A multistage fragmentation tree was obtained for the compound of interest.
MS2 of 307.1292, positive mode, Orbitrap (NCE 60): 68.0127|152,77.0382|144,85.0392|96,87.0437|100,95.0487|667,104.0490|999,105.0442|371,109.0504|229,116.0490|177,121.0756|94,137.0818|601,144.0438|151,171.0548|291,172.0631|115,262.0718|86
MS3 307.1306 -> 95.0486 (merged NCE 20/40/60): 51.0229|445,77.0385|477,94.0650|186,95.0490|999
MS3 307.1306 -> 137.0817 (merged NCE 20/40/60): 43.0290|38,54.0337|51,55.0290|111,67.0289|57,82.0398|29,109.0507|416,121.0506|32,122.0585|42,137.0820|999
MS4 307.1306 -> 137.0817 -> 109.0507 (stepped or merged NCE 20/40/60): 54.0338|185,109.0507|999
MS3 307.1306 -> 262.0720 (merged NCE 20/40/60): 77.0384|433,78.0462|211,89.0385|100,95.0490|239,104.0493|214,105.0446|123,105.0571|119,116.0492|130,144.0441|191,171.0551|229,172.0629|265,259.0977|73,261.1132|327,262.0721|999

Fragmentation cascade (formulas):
C16H15N6O+ -(C10H8N6)-> C6H7O+
C16H15N6O+ -(C10H6N2O)-> C6H9N4+ -(C2H4)-> C4H5N4+
C16H15N6O+ -(C2H7N)-> C14H8N5O+
Precursor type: [M+H]+. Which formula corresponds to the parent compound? C16H14N6O. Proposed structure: c1c(Oc2ccccc2)ncnc1-n1nc(CC)c(C#N)c1N.
